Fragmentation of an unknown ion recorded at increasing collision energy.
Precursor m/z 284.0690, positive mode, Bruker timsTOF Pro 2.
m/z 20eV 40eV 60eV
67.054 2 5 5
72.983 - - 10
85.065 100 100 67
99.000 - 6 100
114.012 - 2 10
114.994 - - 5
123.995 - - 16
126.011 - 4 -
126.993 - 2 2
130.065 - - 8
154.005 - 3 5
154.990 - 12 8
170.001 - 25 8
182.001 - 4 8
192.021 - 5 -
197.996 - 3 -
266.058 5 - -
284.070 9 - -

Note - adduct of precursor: [M+H]+
Which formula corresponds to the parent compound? C13H14ClNO4
Suggested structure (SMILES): O=C(O)c1cc(Cl)cc(NC(=O)C2CCCCO2)c1
Name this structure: 3-chloro-5-(oxane-2-amido)benzoic acid
